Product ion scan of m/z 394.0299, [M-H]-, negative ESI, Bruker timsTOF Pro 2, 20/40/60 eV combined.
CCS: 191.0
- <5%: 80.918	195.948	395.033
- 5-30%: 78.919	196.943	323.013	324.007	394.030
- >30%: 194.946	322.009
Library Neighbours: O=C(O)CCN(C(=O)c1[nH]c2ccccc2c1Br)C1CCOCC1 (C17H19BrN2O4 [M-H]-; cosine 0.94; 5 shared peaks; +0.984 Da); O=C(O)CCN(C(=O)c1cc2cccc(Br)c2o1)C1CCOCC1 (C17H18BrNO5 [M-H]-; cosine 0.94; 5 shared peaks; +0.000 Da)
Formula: C17H18BrNO5
Diagnostic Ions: 78.919 = bromide
Smiles: O=C(O)CCN(C(=O)c1cc2cc(Br)ccc2o1)C1CCOCC1
